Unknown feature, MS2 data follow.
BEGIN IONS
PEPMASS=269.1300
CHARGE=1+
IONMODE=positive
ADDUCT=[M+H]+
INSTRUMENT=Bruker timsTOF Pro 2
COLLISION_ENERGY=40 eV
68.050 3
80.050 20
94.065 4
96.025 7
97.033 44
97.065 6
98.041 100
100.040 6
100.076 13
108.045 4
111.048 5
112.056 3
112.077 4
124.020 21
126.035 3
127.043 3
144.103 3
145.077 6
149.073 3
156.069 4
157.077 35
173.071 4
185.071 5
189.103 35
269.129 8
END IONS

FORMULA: C13H17FN2O3
SMILES: C1C(OC)CC(COC)N1C(=O)c1ccncc1F
